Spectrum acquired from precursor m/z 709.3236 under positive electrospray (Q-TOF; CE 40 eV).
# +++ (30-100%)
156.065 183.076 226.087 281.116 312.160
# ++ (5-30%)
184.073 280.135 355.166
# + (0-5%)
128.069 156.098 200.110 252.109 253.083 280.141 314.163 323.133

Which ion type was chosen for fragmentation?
[2M+H]+
Neutral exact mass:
354.1580
Formula:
C20H22N2O4
In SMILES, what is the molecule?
O(C)C(=O)C1=C(C)N(C)C(=O)NC1c1c(OCC)ccc2ccccc12
